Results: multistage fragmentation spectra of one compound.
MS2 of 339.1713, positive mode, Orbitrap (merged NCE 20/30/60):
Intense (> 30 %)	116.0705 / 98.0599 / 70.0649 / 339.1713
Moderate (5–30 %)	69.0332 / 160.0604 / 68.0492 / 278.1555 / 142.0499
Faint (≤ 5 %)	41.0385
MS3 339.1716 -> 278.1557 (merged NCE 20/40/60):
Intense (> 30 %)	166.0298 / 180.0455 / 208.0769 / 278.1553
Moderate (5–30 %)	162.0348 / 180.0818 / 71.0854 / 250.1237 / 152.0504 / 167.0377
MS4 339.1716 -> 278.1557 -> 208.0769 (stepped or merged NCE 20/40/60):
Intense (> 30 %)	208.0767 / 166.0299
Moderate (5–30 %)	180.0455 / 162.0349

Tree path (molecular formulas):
C17H24FN2O4+ -(CH3NO2)-> C16H21FNO2+ -(C5H10)-> C11H11FNO2+
Question: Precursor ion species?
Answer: [M+H]+
Question: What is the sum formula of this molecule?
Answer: C17H23FN2O4
Question: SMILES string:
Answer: c1cc(OCCC(C)C)c(F)cc1NC(=O)N1CCC(C(=O)O)C1
